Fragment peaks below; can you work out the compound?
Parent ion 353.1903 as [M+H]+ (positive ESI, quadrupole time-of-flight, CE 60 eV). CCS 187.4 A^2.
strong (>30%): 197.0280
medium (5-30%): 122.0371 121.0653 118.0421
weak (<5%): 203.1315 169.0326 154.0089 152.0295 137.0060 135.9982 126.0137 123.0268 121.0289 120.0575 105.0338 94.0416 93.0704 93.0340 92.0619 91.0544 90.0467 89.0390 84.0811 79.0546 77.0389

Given [M+H]+, one obtains M = 353.1903 - 1.0073 = 352.1830 Da.
Note: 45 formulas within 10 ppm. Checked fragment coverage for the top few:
C18H26ClFN4 +0.1 ppm, 91%
C16H22F2N6O +2.0 ppm, 92%
C18H28N2O3S +2.7 ppm, 100%
C16H25FN6S -4.3 ppm, 96%
Top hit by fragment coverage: C18H28N2O3S [+2.7 ppm, RDBE 6]
Candidate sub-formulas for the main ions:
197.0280 C9H9O3S+, loss of C9H20N2
169.0326 C8H9O2S+, loss of C10H20N2O
154.0089 C7H6O2S+, loss of C11H23N2O
121.0653 C8H9O+, loss of C10H20N2O2S
118.0421 C8H6O+, loss of C10H23N2O2S
90.0467 C7H6+, loss of C11H23N2O3S
Which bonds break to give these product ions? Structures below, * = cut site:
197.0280 *C(=O)c1ccc(C)c(S(C)(=O)=O)c1
169.0326 *c1ccc(C)c(S(C)(=O)=O)c1
121.0653 *C(=O)c1ccc(C)c(*)c1
118.0421 *C(=O)c1ccc(C)c(*)c1
The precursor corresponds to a C18H28N2O3S species with structure CCN(CCCN1CCCC1)C(=O)c1ccc(C)c(S(C)(=O)=O)c1.
